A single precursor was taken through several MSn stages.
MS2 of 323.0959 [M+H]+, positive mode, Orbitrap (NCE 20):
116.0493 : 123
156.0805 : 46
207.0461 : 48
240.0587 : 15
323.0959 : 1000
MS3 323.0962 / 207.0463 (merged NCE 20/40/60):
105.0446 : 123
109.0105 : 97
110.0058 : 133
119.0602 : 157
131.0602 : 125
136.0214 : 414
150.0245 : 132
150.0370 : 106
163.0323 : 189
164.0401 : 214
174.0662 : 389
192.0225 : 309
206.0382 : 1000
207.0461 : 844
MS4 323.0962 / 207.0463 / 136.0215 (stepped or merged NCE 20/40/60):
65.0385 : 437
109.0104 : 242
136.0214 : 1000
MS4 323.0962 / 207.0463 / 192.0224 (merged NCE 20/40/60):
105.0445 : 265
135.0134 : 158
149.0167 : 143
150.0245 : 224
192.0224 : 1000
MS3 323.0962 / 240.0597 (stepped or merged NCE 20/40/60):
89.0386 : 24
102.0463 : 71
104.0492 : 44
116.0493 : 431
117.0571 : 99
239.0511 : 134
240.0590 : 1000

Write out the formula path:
C17H15N4OS+, minus C8H6N gives C9H9N3OS+, minus CH3 gives C8H6N3OS+
C17H15N4OS+, minus C4H5NO gives C13H10N3S+
Formula: C17H14N4OS
Smiles: N#Cc1ccccc1Cn1nc(-c2cccs2)n(C2CC2)c1=O
